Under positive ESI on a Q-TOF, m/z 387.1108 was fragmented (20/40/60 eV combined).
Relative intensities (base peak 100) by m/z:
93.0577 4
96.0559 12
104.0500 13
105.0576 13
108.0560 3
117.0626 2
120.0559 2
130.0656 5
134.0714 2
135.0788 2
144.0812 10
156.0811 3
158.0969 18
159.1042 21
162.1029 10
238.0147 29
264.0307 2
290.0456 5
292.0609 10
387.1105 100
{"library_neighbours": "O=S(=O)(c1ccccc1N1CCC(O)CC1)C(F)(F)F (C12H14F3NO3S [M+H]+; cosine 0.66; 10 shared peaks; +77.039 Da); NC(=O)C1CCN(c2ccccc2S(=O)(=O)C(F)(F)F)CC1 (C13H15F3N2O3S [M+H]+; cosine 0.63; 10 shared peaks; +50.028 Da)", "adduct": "[M+H]+", "candidate_formulas": "C18H21ClF2N2OS (+1.0 ppm), C16H17F3N4O2S (+2.8 ppm), C9H18F4N4O8 (-6.6 ppm), C10H22F3N2O8P (-7.9 ppm); 171 CHNOPSFCl formulas within 10 ppm", "formula": "C16H17F3N4O2S", "precursor_ion": "C16H18F3N4O2S+", "groups": "sulfone, aniline nitrogen, benzene ring, piperidine, trifluoromethyl", "smiles": "c1ccnnc1NC1CCN(c2ccccc2S(=O)(=O)C(F)(F)F)CC1"}
